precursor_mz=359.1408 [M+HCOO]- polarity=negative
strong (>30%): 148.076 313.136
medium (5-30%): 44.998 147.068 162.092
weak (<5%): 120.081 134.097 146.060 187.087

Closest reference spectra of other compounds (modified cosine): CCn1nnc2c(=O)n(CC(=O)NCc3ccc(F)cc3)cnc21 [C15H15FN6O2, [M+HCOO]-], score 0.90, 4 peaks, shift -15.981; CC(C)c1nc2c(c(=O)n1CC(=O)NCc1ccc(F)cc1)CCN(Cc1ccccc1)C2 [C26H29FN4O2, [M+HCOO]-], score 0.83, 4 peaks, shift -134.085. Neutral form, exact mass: 314.1431. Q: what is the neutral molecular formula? C18H19FN2O2. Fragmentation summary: 313.136 C18H18FN2O2-, 162.092 C10H12NO-, 148.076 C9H10NO-, 147.068 C9H9NO-, 120.081 C8H10N-. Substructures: amide; benzene ring; pyridine; aryl fluoride. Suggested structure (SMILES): O=C(COc1ccnc2c1CCCC2)NCc1ccccc1F. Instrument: Orbitrap ID-X. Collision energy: merged NCE 15/20/60.
